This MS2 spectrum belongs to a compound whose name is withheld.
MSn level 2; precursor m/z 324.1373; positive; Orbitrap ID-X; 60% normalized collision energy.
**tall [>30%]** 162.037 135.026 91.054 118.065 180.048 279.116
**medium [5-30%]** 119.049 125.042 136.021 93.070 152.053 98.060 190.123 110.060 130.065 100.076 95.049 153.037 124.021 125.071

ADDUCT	[M+H]+
NEUTRAL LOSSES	CH3NO (formamide (or NH3 + CO)) to 279.116
FORMULA	C15H21N3O3S
SMILES	NC(=O)C1(O)CCN(C(=O)c2scnc2C2CCCC2)CC1
